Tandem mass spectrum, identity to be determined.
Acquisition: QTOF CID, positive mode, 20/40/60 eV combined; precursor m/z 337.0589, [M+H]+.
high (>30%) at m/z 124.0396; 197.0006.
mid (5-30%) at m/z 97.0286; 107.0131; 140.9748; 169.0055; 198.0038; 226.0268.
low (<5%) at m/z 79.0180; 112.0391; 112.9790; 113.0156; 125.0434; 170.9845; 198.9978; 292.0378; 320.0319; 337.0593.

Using [M+H]+, the arithmetic 337.0589 - 1.0073 gives 336.0516 Da for M.
Of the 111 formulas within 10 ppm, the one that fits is C15H13ClN2O5 (+1.0 ppm, RDBE 10).
Fragments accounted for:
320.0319 C15H11ClNO5+, loss of ammonia (H3N)
226.0268 C10H9ClNO3+, loss of C5H5NO2
197.0006 C9H6ClO3+, loss of C6H8N2O2
169.0055 C8H6ClO2+, loss of C7H8N2O3
140.9748 C6H2ClO2+, loss of C9H12N2O3
124.0396 C6H6NO2+, loss of C9H8ClNO3
112.9790 C5H2ClO+, loss of C10H12N2O4
107.0131 C6H3O2+, loss of C9H11ClN2O3
97.0286 C5H5O2+, loss of C10H9ClN2O3
Substructure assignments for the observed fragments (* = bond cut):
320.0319 *C(=O)c1coc(CNC(=O)c2cc(Cl)c3c(c2)OCCO3)c1
226.0268 *CNC(=O)c1cc(Cl)c2c(c1)OCCO2
197.0006 *C(=O)c1cc(Cl)c2c(c1)OCCO2
169.0055 *c1cc(Cl)c2c(c1)OCCO2
These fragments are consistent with N-[(4-carbamoylfuran-2-yl)methyl]-8-chloro-2,3-dihydro-1,4-benzodioxine-6-carboxamide, C15H13ClN2O5 (c1(C(=O)NCc2cc(C(N)=O)co2)cc(Cl)c2c(c1)OCCO2).
